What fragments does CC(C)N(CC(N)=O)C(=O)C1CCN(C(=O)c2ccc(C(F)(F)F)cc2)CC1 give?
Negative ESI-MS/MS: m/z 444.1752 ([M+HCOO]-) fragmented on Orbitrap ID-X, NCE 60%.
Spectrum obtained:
mz | 44.9980 | 41.9983 | 115.0879
rel_int | 100 | 24 | 11
